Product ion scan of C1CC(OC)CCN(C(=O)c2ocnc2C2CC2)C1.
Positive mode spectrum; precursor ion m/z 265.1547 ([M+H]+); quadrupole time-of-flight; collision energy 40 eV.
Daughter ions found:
# TALL [above 30% of base peak]
80.0496 [C5H6N+] / 108.0448 [C6H6NO+] / 136.0399 [C7H6NO2+]
# MEDIUM [5-30%]
78.0335 [C5H4N+] / 79.0546 [C6H7+] / 81.0335 [C5H5O+] / 109.0288 [C6H5O2+]
# SHORT [below 5%]
81.0699 [C6H9+] / 94.0652 [C6H8N+] / 96.0799 [C6H10N+]
